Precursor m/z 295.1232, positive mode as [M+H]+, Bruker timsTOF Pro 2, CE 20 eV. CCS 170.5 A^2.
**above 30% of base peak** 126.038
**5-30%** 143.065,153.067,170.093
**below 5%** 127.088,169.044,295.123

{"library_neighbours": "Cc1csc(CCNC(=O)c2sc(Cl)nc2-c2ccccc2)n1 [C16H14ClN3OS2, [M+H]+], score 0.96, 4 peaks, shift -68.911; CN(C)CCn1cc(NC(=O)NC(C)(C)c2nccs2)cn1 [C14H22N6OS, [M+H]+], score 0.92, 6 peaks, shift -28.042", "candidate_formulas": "C8H13F3N8O (-1.8 ppm), C11H12F2N8 (+2.1 ppm), C13H18N4O2S (+3.0 ppm), C14H19N2O3P (+8.8 ppm); 32 CHNOPSFCl formulas within 10 ppm", "formula": "C13H18N4O2S", "fragments": "170.093 C7H12N3O2+; 153.067 C7H9N2O2+; 126.038 C6H8NS+", "groups": "urea, thiazole", "smiles": "CC(C)c1cc(NC(=O)NC(C)(C)c2nccs2)no1", "name": "3-[5-(propan-2-yl)-1,2-oxazol-3-yl]-1-[2-(1,3-thiazol-2-yl)propan-2-yl]urea"}
